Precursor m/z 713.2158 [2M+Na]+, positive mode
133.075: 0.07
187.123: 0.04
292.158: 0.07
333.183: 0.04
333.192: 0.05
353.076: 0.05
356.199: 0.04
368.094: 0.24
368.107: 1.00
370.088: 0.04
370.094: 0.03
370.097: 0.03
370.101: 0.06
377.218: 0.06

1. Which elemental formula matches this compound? C19H20ClNO3
2. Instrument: Bruker timsTOF Pro 2
3. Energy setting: 60 eV
4. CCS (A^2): 262.9
